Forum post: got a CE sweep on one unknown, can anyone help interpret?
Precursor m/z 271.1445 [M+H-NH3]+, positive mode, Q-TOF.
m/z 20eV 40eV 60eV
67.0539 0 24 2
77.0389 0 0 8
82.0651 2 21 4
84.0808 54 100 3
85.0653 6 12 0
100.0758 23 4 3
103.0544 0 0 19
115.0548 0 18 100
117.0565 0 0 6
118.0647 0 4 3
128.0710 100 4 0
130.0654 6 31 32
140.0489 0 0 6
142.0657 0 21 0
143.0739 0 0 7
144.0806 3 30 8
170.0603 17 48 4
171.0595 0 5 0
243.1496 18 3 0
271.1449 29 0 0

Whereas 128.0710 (C6H10NO2+) is the most intense fragment under gentle conditions, 115.0548 (C9H7+) prevails under harsh ones.
Question: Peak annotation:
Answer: 243.1496 C15H19N2O+; 170.0603 C11H8NO+; 144.0806 C10H10N+; 142.0657 C10H8N+; 130.0654 C9H8N+; 128.0710 C6H10NO2+; 115.0548 C9H7+; 100.0758 C5H10NO+
Question: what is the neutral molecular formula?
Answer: C16H21N3O2
Question: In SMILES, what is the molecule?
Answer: NC(Cc1c[nH]c2ccccc12)C(=O)N1CCCC(O)C1
